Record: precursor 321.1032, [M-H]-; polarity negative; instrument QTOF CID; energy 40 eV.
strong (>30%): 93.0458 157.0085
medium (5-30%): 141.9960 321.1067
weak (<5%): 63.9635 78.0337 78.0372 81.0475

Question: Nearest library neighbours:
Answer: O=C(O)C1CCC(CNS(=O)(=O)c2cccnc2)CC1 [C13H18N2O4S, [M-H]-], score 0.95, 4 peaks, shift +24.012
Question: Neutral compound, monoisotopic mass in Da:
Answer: 322.1100
Question: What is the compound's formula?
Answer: C14H18N4O3S
Question: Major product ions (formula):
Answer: 157.0085 C5H5N2O2S-, 141.9960 C5H4NO2S-, 93.0458 C5H5N2-, 63.9635 O2S-
Question: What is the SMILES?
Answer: C1COC(c2nccn2C)C1CNS(=O)(=O)c1cccnc1
Question: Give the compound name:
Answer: N-{[(2R,3S)-2-(1-methyl-1H-imidazol-2-yl)oxolan-3-yl]methyl}pyridine-3-sulfonamide
